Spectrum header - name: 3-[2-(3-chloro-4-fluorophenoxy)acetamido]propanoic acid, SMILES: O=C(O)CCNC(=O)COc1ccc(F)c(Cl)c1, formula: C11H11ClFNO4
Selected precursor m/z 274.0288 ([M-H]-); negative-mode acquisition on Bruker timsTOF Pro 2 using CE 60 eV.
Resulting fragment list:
  88.041: 3 <C3H6NO2->
  89.003: 23 <C6HO->
  108.026: 3
  109.010: 37 <C6H2FO->
  144.002: 23
  144.986: 100 <C6H3ClFO->
